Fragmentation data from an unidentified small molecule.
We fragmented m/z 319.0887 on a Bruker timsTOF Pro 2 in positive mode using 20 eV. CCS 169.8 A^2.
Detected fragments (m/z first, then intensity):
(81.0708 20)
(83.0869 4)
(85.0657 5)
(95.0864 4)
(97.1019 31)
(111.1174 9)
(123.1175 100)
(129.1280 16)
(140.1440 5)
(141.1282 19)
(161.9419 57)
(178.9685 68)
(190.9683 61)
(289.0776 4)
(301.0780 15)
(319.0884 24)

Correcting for [M+H]+, the parent compound comes out at 319.0887 - 1.0073 = 318.0814 Da.
Taking C13H19ClN2O3S from the 79 candidates at 10 ppm (+2.9 ppm error, RDBE 5).
Observed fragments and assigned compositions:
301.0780 C13H18ClN2O2S+, loss of water (H2O)
190.9683 C5H4ClN2O2S+, loss of C8H16O
178.9685 C4H4ClN2O2S+, loss of C9H16O
161.9419 C4HClNO2S+, loss of C9H19NO
141.1282 C9H17O+, loss of C4H3ClN2O2S
129.1280 C8H17O+, loss of C5H3ClN2O2S
123.1175 C9H15+, loss of C4H5ClN2O3S
97.1019 C7H13+, loss of C6H7ClN2O3S
81.0708 C6H9+, loss of C7H11ClN2O3S
Which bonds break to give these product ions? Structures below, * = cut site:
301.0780 *c1nsc(C(=O)NCC2CCOC2C(C)(C)C)c1Cl
190.9683 *CNC(=O)c1snc(O)c1Cl
178.9685 *NC(=O)c1snc(O)c1Cl
161.9419 *C(=O)c1snc(O)c1Cl
Best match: CC(C)(C)C1OCCC1CNC(=O)c1snc(O)c1Cl [C13H19ClN2O3S]
Stereochemistry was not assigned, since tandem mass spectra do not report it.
